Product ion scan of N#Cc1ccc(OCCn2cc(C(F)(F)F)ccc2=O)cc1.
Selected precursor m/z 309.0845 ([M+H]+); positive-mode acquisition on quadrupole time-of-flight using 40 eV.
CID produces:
abundant | 146.0215 [C6H3F3N+]; 190.0477 [C8H7F3NO+]
less abundant | 91.0543 [C7H7+]; 102.0336 [C7H4N+]; 116.0496 [C8H6N+]; 162.0524 [C7H7F3N+]; 164.0319 [C6H5F3NO+]; 172.0371 [C8H5F3N+]
